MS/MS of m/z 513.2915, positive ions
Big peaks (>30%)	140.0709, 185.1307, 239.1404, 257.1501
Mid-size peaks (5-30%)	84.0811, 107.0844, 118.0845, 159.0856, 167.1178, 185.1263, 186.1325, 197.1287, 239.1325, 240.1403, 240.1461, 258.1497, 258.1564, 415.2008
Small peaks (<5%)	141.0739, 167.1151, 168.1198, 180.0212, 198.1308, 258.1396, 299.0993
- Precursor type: [2M+H]+
- Which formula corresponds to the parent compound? C12H20N2O4
- formula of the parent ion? C24H41N4O8+
- Notable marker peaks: 84.0811 = tetrahydropyridinium (piperidine type)
- In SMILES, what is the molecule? CN1CCC(C(=O)N(CC)CCC(=O)O)CC1=O
- Instrument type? Bruker timsTOF Pro 2
- CE: 40 eV
- Collision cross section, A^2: 211.8
